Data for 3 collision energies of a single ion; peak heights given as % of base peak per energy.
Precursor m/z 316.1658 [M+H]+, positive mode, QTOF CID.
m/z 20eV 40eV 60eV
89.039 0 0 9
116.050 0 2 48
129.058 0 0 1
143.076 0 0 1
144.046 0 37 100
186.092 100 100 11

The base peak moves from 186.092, C12H12NO+, at the lowest energy to 144.046, C9H6NO+, at the highest.
Fragments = 186.092 C12H12NO+; 144.046 C9H6NO+; 116.050 C8H6N+
Formula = C17H21N3O3
Smiles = C1C(C(N)=O)OCCN1C(=O)c1cn(CCC)c2ccccc12
Name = 4-(1-propyl-1H-indole-3-carbonyl)morpholine-2-carboxamide
